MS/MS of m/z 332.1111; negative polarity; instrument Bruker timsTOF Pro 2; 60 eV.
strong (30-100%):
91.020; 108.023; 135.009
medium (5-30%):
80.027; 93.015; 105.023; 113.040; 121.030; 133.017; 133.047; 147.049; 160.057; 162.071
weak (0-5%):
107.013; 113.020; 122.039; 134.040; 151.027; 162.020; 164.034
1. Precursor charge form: [M-H]-
2. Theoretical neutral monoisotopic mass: 333.1176
3. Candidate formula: C18H17F2NO3
4. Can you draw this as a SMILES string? COc1ccc(C(=O)NCC2(c3ccc(F)cc3F)CC2)c(O)c1
